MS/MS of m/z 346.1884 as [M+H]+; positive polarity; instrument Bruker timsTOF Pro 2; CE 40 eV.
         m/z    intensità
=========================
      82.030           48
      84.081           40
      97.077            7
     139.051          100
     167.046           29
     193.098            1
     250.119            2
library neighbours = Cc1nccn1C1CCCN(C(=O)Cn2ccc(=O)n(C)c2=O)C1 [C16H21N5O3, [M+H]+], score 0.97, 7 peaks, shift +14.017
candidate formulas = C14H30ClF2N3S (-1.7 ppm), C17H23N5O3 (+3.0 ppm), C10H28FN7OS2 (+8.8 ppm); 36 CHNOPSFCl formulas within 10 ppm
formula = C17H23N5O3
fragments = 167.046 C7H7N2O3+, 139.051 C6H7N2O2+, 97.077 C5H9N2+, 84.081 C5H10N+, 82.030 C4H4NO+
smiles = CCc1nccn1C1CCCN(C(=O)Cn2ccc(=O)n(C)c2=O)C1
